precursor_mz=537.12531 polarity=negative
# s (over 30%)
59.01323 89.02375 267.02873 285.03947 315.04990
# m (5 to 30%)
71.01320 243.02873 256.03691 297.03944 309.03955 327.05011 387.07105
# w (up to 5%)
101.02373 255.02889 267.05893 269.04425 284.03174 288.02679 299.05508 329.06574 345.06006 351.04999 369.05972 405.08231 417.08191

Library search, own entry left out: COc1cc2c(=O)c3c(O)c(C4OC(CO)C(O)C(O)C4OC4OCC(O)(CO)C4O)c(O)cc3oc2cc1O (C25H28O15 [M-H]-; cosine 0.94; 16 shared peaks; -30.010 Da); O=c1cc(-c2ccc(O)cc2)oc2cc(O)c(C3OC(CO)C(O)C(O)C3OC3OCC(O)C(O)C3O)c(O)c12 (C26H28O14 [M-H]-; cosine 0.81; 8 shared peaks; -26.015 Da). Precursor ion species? [M-H]-. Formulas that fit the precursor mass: C24H26O14 (+0.6 ppm), C20H30F4O8S2 (+1.4 ppm), C15H24Cl2F4N10O3 (-3.7 ppm), C25H26F3N2O4PS (+4.2 ppm), C17H22F3N8O7P (+4.6 ppm); 329 CHNOPSFCl formulas within 5 ppm. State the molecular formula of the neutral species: C24H26O14. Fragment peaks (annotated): 327.05011 C17H11O7-, 315.04990 C16H11O7-, 297.03944 C16H9O6-, 285.03947 C15H9O6-, 267.02873 C15H7O5-, 89.02375 C3H5O3-, 71.01320 C3H3O2-, 59.01323 C2H3O2-. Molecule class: Benzopyrans. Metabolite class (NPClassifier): Shikimates and Phenylpropanoids / Xanthones / Plant xanthones. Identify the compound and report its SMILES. O=c1c2cc(O)ccc2oc2cc(O)c(C3OC(CO)C(O)C(O)C3OC3OCC(O)(CO)C3O)c(O)c12. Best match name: Sibiricaxanthone B. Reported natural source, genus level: Polygala. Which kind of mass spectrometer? Orbitrap ID-X. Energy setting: NCE 45%.
